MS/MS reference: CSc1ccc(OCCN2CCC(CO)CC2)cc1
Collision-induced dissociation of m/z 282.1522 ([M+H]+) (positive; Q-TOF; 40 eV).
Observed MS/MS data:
	(84.082,60) C5H10N+
	(96.082,22) C6H10N+
	(114.092,47) C6H12NO+
	(115.100,37) C6H13NO+
	(128.108,37) C7H14NO+
	(139.022,51) C7H7OS+
	(142.123,100) C8H16NO+
	(152.030,27) C8H8OS+
